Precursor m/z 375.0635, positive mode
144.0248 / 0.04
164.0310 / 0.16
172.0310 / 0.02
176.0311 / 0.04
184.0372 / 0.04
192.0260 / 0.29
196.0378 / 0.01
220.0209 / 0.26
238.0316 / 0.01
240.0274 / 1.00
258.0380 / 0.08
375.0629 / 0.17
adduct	[M+H]+
candidate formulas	C10H9ClF2N10O2 (-1.1 ppm), C8H18Cl2F2N4O6 (-2.5 ppm), C15H13F3N2O4S (+3.8 ppm); 185 CHNOPSFCl formulas within 10 ppm
formula	C15H13F3N2O4S
fragments	220.0209 C11H4F2NO2+, 192.0260 C10H4F2NO+, 164.0310 C9H4F2N+
groups	amide; sulfone; benzene ring; pyridine; trifluoromethyl
smiles	O=C(c1cc2cccc(C(F)(F)F)c2[nH]c1=O)N1CCS(=O)(=O)CC1
name	4-[2-oxo-8-(trifluoromethyl)-1,2-dihydroquinoline-3-carbonyl]-1lambda6-thiomorpholine-1,1-dione
instrument	Bruker timsTOF Pro 2
collision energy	stepped 20/40/60 eV
